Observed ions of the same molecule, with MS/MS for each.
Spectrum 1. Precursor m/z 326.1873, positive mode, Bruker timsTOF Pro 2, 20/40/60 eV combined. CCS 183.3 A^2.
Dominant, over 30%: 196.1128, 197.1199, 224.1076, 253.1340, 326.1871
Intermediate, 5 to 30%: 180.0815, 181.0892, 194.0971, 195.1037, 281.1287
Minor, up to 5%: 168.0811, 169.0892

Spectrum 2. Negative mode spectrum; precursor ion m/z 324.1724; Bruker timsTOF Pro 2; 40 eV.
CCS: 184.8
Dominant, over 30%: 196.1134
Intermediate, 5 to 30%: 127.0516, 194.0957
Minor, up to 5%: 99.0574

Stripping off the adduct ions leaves 325.1800 from 326.1873 as [M+H]+, 325.1797 from 324.1724 as [M-H]-.
FORMULA	C19H23N3O2
FRAGMENTS	from the [M-H]- precursor, 196.1134 C14H14N-, 194.0957 C14H12N-, 127.0516 C5H7N2O2-
SMILES	CCNC(=O)CNC(=O)c1c2c(nc3ccc(C)cc13)CCCC2
NAME	N-ethyl-2-[(7-methyl-1,2,3,4-tetrahydroacridin-9-yl)formamido]acetamide
